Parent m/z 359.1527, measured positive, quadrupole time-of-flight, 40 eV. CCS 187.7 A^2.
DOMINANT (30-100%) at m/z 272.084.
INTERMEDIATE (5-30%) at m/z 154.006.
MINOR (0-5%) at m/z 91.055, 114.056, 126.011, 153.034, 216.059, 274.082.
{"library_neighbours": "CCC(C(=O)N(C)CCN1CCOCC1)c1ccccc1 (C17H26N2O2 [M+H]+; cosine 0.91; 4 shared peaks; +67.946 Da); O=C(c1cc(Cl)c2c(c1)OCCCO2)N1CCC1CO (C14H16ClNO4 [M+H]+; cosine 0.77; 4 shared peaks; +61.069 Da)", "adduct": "[M+H]+", "formula": "C20H23ClN2O2", "neutral_losses": "C4H9NO (morpholine) to 272.084", "smiles": "O=C(c1ccc(NCCCc2ccccc2)cc1Cl)N1CCOCC1"}
